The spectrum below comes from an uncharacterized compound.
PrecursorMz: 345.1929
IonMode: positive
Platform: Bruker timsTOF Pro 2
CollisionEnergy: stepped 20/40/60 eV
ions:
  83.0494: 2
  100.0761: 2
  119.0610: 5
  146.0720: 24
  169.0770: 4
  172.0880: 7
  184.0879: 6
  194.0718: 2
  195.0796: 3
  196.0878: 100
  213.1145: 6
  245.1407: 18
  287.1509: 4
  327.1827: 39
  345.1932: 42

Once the [M+H]+ adduct is accounted for, M = 345.1929 - 1.0073 = 344.1856 Da.
At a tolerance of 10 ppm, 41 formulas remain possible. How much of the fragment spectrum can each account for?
C9H26FN8O3P +2.0 ppm, 83%
C18H24N4O3 +2.3 ppm, 99%
C10H28N6O5S +4.2 ppm, 83%
C16H21FN8 -4.9 ppm, 79%
C11H21FN10O2 +6.8 ppm, 92%
The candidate C18H24N4O3 wins on explained fragment intensity; error +2.3 ppm, RDBE 9.
Given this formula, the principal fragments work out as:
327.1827 C18H23N4O2+, loss of water (H2O)
245.1407 C13H17N4O+, loss of C5H8O2
196.0878 C12H10N3+, loss of C6H15NO3
172.0880 C10H10N3+, loss of C8H15NO3
146.0720 C8H8N3+, loss of C10H17NO3
Which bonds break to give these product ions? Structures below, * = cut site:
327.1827 *C(C)(C)CC(=O)N1CC(OC)CC1c1nc(-c2cccnc2)c[nH]1
245.1407 *N1CC(OC)CC1c1nc(-c2cccnc2)c[nH]1
172.0880 *CC(*)c1nc(-c2cccnc2)c[nH]1
146.0720 *c1nc(-c2cccnc2)c[nH]1
Record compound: 3-hydroxy-1-[(2S,4R)-4-methoxy-2-[4-(pyridin-3-yl)-1H-imidazol-2-yl]pyrrolidin-1-yl]-3-methylbutan-1-one [C18H24N4O3] COC1CC(c2nc(-c3cccnc3)c[nH]2)N(C(=O)CC(C)(C)O)C1
